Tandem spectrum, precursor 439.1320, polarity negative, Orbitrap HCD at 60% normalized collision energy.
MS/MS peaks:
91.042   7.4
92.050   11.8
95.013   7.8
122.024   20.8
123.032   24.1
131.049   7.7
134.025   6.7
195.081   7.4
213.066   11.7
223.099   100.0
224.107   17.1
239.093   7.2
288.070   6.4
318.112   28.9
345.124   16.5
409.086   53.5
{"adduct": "[M-H]-", "fragments": "409.086 C21H17N2O5S-; 288.070 C15H14NO3S-; 224.107 C15H14NO-; 134.025 C7H4NO2-; 131.049 C9H7O-; 92.050 C6H6N-; 91.042 C6H5N-", "formula": "C23H24N2O5S", "groups": "amide; methoxy; aniline nitrogen; sulfonamide; benzene ring", "smiles": "COc1ccc(OC)c(NS(=O)(=O)c2ccc(NC(=O)CCc3ccccc3)cc2)c1"}
